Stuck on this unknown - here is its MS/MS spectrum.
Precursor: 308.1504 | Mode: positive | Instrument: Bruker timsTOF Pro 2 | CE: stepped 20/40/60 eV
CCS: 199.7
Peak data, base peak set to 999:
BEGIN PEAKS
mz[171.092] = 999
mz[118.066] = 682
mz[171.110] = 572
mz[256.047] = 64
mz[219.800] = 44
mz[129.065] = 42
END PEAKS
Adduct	[M+H]+
Formula	C17H17N5O
Name	3-[1-(4-phenyl-1H-imidazol-2-yl)ethyl]-1-(pyridin-4-yl)urea
Smiles	CC(NC(=O)Nc1ccncc1)c1nc(-c2ccccc2)c[nH]1
